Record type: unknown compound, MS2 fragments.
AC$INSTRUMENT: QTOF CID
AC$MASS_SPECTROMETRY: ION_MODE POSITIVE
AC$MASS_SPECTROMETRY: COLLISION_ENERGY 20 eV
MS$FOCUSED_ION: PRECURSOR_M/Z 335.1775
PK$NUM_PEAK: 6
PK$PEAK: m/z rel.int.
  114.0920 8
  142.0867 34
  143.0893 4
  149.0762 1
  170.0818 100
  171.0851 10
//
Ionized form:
[M+H]+
Which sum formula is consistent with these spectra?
C18H23FN2O3
Report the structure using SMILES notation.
O=C(CN1CCCCC(O)C1=O)NCC1(c2ccc(F)cc2)CC1
